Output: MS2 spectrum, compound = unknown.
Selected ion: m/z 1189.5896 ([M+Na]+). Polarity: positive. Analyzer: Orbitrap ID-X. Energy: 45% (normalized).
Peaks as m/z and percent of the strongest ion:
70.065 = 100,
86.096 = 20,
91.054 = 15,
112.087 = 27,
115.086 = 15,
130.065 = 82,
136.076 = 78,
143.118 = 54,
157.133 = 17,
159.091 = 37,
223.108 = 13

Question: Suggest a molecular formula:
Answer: C56H78N16O12
Question: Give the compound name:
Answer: Alarelin
Question: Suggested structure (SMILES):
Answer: CCNC(=O)C1CCCN1C(=O)C(CCCN=C(N)N)NC(=O)C(CC(C)C)NC(=O)C(C)NC(=O)C(Cc1ccc(O)cc1)NC(=O)C(CO)NC(=O)C(Cc1c[nH]c2ccccc12)NC(=O)C(Cc1cnc[nH]1)NC(=O)C1CCC(=O)N1
